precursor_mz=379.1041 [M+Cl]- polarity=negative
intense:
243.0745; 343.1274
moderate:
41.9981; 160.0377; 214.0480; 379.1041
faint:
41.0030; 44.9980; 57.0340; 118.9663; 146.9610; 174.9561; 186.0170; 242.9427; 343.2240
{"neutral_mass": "344.1348", "candidate_formulas": "C16H19F3N2O3 (-0.2 ppm), C14H16N8O3 (+0.5 ppm), C11H17FN8O4 (-2.8 ppm); 38 CHNOPSFCl formulas within 5 ppm", "formula": "C16H19F3N2O3", "fragments": "343.1274 C16H18F3N2O3-, 214.0480 C10H7F3NO-, 41.9981 CNO-", "diagnostic_ions": "41.9981 = cyanate", "smiles": "CC(C)(C)OC(=O)N1CC(C(=O)Nc2cccc(C(F)(F)F)c2)C1", "instrument": "Orbitrap ID-X, MSn scans merged into one pseudo-MS2", "collision_energy": "merged NCE 15/20/40/60"}
